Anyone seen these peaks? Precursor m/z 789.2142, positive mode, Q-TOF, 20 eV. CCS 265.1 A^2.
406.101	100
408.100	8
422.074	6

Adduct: [2M+Na]+
Formula: C17H19F2N3O3S
